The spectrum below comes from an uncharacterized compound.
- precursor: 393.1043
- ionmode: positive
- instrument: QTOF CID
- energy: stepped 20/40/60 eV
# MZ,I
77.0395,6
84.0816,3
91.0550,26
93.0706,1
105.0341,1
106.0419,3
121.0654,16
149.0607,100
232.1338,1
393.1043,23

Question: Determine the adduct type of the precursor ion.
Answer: [M+H]+
Question: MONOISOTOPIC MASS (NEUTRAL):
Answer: 392.0961
Question: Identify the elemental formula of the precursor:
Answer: C19H22ClN2O3S+
Question: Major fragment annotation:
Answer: 149.0607 C9H9O2+, 121.0654 C8H9O+, 91.0550 C7H7+, 77.0395 C6H5+
Question: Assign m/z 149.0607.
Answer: C9H9O2+
Question: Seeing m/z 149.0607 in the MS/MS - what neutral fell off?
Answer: C10H13ClN2OS
Question: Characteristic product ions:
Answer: 77.0395 = phenyl
Question: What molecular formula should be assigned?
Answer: C19H21ClN2O3S
Question: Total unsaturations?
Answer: 10
Question: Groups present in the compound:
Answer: amide, methoxy, benzene ring, pyrrolidine, thiophene, aryl chloride
Question: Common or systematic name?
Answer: 4-chloro-N-[1-(3-methoxy-4-methylbenzoyl)-3-methylpyrrolidin-3-yl]thiophene-2-carboxamide
Question: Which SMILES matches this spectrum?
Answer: COc1cc(C(=O)N2CCC(C)(NC(=O)c3cc(Cl)cs3)C2)ccc1C
